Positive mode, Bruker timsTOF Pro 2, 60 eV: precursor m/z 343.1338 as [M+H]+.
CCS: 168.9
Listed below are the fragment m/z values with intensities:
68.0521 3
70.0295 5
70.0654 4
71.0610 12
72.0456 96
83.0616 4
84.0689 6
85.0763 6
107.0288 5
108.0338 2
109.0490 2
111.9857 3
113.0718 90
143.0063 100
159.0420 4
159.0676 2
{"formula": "C15H20ClFN4O2", "smiles": "c1(Cl)ccc(CNC(=O)N2CCN(C(=O)N(C)C)CC2)c(F)c1"}
